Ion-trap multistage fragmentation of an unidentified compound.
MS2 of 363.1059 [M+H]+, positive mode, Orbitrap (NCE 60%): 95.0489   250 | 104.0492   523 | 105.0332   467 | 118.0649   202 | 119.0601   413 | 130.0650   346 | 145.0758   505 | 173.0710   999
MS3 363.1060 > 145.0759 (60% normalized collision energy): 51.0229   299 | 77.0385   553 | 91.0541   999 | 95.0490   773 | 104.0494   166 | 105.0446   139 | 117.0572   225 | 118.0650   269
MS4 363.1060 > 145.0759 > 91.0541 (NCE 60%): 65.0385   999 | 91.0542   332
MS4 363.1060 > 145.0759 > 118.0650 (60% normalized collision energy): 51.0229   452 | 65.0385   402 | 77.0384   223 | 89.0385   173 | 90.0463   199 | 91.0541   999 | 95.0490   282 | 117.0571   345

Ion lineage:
C17H14F3N4O2+ -(C8H5F3N2O2)-> C9H9N2+ -(C2H2N2)-> C7H7+
C17H14F3N4O2+ -(C8H5F3N2O2)-> C9H9N2+ -(CHN)-> C8H8N+
Formula:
C17H13F3N4O2
Structure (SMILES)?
c1(CCNC(=O)c2ccnc(C(F)(F)F)c2)nnc(-c2ccccc2)o1
